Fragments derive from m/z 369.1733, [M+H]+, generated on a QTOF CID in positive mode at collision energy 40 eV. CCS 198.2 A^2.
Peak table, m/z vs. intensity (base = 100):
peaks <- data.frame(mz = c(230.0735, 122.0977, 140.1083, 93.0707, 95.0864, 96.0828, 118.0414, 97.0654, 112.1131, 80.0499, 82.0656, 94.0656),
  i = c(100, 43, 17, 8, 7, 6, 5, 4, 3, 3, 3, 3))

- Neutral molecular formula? C20H21FN4O2
- Putative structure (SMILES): Fc1ccc(Oc2ccc(-c3noc(CCC4CCNCC4)n3)cn2)cc1
